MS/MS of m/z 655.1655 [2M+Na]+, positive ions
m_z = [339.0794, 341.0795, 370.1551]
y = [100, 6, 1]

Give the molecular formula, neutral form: C16H16N2O3S
Instrument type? Bruker timsTOF Pro 2
Energy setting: stepped 20/40/60 eV
Collision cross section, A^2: 248.3
